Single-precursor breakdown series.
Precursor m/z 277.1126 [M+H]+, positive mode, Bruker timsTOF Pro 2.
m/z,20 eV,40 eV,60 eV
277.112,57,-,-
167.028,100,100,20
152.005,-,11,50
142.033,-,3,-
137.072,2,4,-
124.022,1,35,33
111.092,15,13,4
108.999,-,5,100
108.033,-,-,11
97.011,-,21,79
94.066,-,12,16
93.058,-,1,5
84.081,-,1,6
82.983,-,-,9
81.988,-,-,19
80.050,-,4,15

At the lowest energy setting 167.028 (C7H7N2OS+) is the base peak; at the highest, 108.999 (C5H3NS+) is.
Which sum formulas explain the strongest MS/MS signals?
167.028 C7H7N2OS+; 152.005 C6H4N2OS+; 124.022 C6H6NS+; 111.092 C6H11N2+; 108.999 C5H3NS+; 108.033 C5H4N2O+; 94.066 C6H8N+; 80.050 C5H6N+
Assigned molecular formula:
C13H16N4OS
Structure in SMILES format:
CSc1ccc(NC(=O)N2CCC(C#N)CC2)nc1
Library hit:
4-cyano-N-[5-(methylsulfanyl)pyridin-2-yl]piperidine-1-carboxamide
